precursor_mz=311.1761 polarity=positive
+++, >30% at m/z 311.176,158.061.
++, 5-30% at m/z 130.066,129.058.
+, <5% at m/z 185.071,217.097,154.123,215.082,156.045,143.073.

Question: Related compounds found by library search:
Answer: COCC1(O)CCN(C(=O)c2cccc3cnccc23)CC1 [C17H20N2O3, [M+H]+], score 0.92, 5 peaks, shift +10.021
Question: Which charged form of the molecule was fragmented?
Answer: [M+H]+
Question: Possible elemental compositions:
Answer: C10H24FN6O2P (+1.9 ppm), C19H22N2O2 (+2.2 ppm), C17H27O3P (-3.1 ppm), C12H19FN8O (+7.2 ppm); 25 CHNOPSFCl formulas within 10 ppm
Question: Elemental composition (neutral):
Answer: C19H22N2O2
Question: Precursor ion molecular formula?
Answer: C19H23N2O2+
Question: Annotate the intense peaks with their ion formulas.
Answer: 185.071 C11H9N2O+; 158.061 C10H8NO+; 130.066 C9H8N+; 129.058 C9H7N+
Question: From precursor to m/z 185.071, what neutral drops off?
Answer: C8H14O
Question: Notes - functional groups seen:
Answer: amide, benzene ring, pyridine, morpholine
Question: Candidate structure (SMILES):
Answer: O=C(c1ccc2ncccc2c1)N1CCOC2(CCCCC2)C1
Question: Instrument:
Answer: Bruker timsTOF Pro 2
Question: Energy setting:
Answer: 40 eV
Question: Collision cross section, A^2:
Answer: 183.4
